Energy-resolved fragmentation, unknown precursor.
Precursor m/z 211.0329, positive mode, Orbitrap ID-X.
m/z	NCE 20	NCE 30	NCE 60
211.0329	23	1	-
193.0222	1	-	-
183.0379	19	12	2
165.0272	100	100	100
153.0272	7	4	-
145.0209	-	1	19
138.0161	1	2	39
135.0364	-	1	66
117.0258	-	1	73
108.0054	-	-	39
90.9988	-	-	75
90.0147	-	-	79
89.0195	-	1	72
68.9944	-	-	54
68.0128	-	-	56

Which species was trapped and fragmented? [M+H]+. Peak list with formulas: 183.0379 C5H6F3N2O2+, 165.0272 C5H4F3N2O+, 145.0209 C5H3F2N2O+, 138.0161 C4H3F3NO+, 135.0364 C4H5F2N2O+, 117.0258 C4H3F2N2+, 108.0054 C3HF3N+, 90.0147 C3H2F2N+. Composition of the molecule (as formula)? C6H5F3N2O3. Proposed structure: O=C(O)CN1N=C(C(F)(F)F)CC1=O. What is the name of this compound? 2-[5-oxo-3-(trifluoromethyl)-4,5-dihydro-1H-pyrazol-1-yl]acetic acid.
